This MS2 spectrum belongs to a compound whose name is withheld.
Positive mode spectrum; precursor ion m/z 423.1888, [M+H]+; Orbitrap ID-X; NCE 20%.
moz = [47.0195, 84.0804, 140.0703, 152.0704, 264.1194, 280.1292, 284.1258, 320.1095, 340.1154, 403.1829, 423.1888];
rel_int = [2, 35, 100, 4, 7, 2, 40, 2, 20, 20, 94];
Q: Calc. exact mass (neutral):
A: 422.1817
Q: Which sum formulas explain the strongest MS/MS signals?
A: 403.1829 C22H25F2N2O3+; 284.1258 C15H17F3NO+; 264.1194 C15H16F2NO+; 152.0704 C8H10NO2+; 140.0703 C7H10NO2+; 84.0804 C5H10N+
Q: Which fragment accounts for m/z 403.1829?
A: C22H25F2N2O3+
Q: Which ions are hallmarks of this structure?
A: 84.0804 = tetrahydropyridinium (piperidine type)
Q: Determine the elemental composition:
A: C22H25F3N2O3
Q: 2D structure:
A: Cc1cc(OC2CCN(C(=O)CCc3ccc(C(F)(F)F)cc3)CC2)cc(=O)n1C
